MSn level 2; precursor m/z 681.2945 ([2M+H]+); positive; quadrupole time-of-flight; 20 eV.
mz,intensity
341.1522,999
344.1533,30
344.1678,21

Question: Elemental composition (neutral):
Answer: C16H21FN2O5
